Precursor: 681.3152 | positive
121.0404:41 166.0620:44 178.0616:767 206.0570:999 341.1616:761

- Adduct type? [2M+H]+
- Exact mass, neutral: 340.1535
- Formula: C18H20N4O3
- Label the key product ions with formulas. 341.1616 C18H21N4O3+; 206.0570 C9H8N3O3+; 178.0616 C8H8N3O2+
- What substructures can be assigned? amide, nitrile, benzene ring, pyrimidine
- Write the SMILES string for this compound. CCc1cccc(C)c1NC(=O)Cn1c(=O)c(C#N)c(C)n(C)c1=O
- Instrument: Bruker timsTOF Pro 2
- CE: stepped 20/40/60 eV
- Collision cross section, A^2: 246.5
